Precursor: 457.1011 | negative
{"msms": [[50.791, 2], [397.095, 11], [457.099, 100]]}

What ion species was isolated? [M-H]-
Theoretical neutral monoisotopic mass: 458.1082
Assigned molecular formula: C21H22N4O4S2
SMILES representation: COc1cccc2c(Nc3ccc(S(N)(=O)=O)cc3)cc(C(=O)N3CCSCC3)nc12
Any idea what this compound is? 4-{[8-METHOXY-2-(THIOMORPHOLINE-4-CARBONYL)QUINOLIN-4-YL]AMINO}BENZENE-1-SULFONAMIDE
Which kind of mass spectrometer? Orbitrap ID-X
Energy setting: NCE 20
